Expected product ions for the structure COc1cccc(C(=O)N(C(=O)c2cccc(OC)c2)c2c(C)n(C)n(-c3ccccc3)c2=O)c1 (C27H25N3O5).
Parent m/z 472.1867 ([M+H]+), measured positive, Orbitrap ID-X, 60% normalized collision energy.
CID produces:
77.0382 ... 36; 92.0253 ... 32;
95.0487 ... 48; 105.0443 ... 22;
107.0487 ... 51; 119.0599 ... 23;
121.0643 ... 26; 125.0593 ... 209;
131.0600 ... 31; 135.0436 ... 1000;
159.0549 ... 74; 159.0914 ... 38;
160.0755 ... 52
